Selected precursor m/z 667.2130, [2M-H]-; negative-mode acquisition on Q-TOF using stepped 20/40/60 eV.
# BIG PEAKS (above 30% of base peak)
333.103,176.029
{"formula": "C15H18N4O3S", "smiles": "O=C(NCC1(O)CCOCC1)Nc1nnc(-c2ccccc2)s1"}
